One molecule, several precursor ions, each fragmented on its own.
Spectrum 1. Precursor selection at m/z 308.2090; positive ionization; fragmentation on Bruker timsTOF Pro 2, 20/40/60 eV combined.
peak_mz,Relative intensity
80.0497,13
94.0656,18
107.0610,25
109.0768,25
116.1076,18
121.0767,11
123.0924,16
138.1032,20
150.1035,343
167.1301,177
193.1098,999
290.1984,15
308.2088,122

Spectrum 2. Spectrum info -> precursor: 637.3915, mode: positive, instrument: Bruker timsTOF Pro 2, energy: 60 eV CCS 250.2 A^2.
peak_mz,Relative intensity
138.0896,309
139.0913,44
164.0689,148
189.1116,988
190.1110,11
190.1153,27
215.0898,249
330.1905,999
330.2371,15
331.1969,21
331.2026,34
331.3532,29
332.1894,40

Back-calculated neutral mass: 307.2017 from 308.2090 as [M+H]+; 307.2011 from 637.3915 as [2M+Na]+.
Question: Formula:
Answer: C15H25N5O2
Question: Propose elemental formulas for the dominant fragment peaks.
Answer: from the [2M+Na]+ precursor, 330.1905 C15H25N5NaO2+; 215.0898 C9H12N4NaO+; 189.1116 C8H14N4Na+; 164.0689 C7H11NNaO2+; 138.0896 C6H13NNaO+
Question: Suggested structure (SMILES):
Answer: Cc1cc(CNC(=O)NCCC2(O)CCC2)nc(N(C)C)n1
